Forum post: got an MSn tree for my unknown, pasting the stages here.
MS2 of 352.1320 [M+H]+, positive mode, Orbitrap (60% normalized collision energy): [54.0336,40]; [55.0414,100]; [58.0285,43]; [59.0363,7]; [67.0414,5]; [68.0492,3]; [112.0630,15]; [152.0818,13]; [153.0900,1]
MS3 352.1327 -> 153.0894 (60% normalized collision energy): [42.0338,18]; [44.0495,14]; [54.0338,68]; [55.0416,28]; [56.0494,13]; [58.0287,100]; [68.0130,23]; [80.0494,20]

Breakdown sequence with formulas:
C16H22N3O4S+ -(C9H11O3S)-> C7H11N3O+
FORMULA	C16H21N3O4S
SMILES	CCOc1ccc(S(=O)(=O)N2CCOc3c2c(C)nn3C)cc1C
